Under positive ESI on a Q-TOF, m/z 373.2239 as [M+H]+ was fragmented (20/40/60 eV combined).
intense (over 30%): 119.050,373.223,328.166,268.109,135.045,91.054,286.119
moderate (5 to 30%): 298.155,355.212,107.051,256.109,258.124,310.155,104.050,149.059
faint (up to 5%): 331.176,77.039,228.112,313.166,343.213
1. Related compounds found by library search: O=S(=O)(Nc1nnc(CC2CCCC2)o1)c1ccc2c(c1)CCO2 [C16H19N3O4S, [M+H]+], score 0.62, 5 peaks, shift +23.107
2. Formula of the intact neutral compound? C20H28N4O3
3. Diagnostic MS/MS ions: 91.054 = benzyl/tropylium
4. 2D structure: CC1CCOC1c1nn(Cc2cccc(C(=O)N(C)C)c2)c(=O)n1C(C)C
